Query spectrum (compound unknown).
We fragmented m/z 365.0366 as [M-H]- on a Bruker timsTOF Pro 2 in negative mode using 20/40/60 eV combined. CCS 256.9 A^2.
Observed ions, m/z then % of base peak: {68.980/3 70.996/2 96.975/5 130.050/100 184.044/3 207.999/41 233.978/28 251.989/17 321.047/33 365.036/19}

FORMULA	C16H15ClN2O4S
SMILES	O=C(O)C1COCCN1C(=O)Cc1csc(-c2ccc(Cl)cc2)n1
